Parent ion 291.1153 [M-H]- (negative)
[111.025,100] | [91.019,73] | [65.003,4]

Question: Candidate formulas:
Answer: C15H17FN2O3 (+0.9 ppm), C13H22FO4P (-4.8 ppm), C14H22ClFO3 (-5.4 ppm); 30 CHNOPSFCl formulas within 10 ppm
Question: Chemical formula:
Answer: C15H17FN2O3
Question: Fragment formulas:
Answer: 111.025 C6H4FO-, 91.019 C6H3O-, 65.003 C4HO-
Question: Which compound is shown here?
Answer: N-[3-(3,5-dimethyl-1,2-oxazol-4-yl)propyl]-2-fluoro-6-hydroxybenzamide
Question: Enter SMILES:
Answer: Cc1noc(C)c1CCCNC(=O)c1c(O)cccc1F
Question: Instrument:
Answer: Bruker timsTOF Pro 2
Question: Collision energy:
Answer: 60 eV
Question: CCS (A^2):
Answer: 167.7
